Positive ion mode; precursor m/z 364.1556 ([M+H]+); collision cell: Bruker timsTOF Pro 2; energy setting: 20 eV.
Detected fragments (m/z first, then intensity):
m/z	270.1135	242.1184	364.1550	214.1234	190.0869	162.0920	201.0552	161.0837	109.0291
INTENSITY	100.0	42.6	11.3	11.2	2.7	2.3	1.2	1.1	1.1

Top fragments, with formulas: 270.1135 C16H16NO3+, 242.1184 C15H16NO2+, 214.1234 C14H16NO+
What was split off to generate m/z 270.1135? C6H6O
Proposed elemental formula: C22H21NO4
Give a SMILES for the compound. COc1ccc2c(c1)CCCN2C(=O)c1occc1COc1ccccc1
